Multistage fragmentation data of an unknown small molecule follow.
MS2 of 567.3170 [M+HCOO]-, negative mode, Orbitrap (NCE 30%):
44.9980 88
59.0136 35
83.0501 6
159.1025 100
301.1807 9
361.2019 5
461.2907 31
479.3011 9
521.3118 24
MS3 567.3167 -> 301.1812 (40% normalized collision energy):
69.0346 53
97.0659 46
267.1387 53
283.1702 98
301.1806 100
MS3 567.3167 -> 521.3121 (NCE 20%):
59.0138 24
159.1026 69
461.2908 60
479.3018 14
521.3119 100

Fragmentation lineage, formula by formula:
C30H47O10- -(C11H22O7)-> C19H25O3-
C30H47O10- -(CH2O2)-> C29H45O8-
FORMULA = C29H46O8
NAME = 2-O-Acetyl-20-hydroxyecdysone
SMILES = O=C(C)OC1CC2(C)C(CC1O)C(=O)C=C1C2CCC2(C)C(C(C)(O)C(O)CCC(C)(C)O)CCC12O
MAIN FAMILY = Asteraceae
